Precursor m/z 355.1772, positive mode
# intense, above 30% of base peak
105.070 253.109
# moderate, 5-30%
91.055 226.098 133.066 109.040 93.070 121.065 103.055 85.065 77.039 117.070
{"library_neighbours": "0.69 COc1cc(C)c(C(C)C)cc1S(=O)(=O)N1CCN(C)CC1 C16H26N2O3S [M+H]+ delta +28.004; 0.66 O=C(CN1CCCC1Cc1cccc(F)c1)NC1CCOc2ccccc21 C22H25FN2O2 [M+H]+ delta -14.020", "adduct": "[M+H]+", "candidate_formulas": "C16H31FO3S2 (+0.2 ppm), C11H24ClFN8O2 (+1.3 ppm), C19H22N4O3 (+2.1 ppm), C11H23F5N4O3 (+2.5 ppm), C12H27FN6OS2 (+7.7 ppm); 51 CHNOPSFCl formulas within 10 ppm", "formula": "C19H22N4O3", "fragments": "253.109 C14H13N4O+, 133.066 C9H9O+, 105.070 C8H9+, 93.070 C7H9+, 91.055 C7H7+", "smiles": "Cc1noc2ncnc(NCc3ccc(COC4CCOCC4)cc3)c12", "name": "3-methyl-N-({4-[(oxan-4-yloxy)methyl]phenyl}methyl)-[1,2]oxazolo[5,4-d]pyrimidin-4-amine", "instrument": "Bruker timsTOF Pro 2", "collision_energy": "40 eV", "ccs": "198.4"}
